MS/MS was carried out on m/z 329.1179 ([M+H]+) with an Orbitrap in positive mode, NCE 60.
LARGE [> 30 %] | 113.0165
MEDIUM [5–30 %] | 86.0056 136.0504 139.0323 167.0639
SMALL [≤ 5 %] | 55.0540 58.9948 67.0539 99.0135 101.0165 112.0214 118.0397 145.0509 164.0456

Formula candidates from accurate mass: C15H16N6OS (0.0 ppm), C11H18F6O4 (-0.9 ppm), C14H17F5O3 (+2.6 ppm); 33 CHNOPSFCl formulas within 5 ppm. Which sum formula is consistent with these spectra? C15H16N6OS. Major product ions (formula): 167.0639 C8H11N2S+, 139.0323 C6H7N2S+, 113.0165 C4H5N2S+, 86.0056 C3H4NS+, 55.0540 C4H7+. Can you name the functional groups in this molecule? amide, pyridine, piperidine, imidazole, thiazole. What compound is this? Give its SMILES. O=C(NC1CCN(c2nccs2)CC1)c1ccc2[nH]cnc2n1.
